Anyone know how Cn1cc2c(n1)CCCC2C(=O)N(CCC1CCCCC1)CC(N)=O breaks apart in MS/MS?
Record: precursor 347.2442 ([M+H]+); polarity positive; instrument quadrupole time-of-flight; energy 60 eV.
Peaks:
| m/z | rel. int. |
|---|---|
| 77.0390 | 4 |
| 93.0579 | 5 |
| 94.0657 | 18 |
| 108.0815 | 7 |
| 118.0656 | 3 |
| 119.0608 | 5 |
| 120.0689 | 8 |
| 133.0766 | 3 |
| 135.0922 | 100 |
Collision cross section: 192.3
